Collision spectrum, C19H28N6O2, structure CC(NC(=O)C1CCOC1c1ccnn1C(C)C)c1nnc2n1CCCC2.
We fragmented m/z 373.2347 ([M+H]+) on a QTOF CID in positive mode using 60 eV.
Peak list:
strong (>30%): 124.088 [C6H10N3+] 150.103 [C8H12N3+]
medium (5-30%): 108.056 [C5H6N3+] 109.065 119.061 [C7H7N2+] 193.109 [C9H13N4O+]
weak (<5%): 121.077 [C7H9N2+] 122.073 [C6H8N3+] 135.080
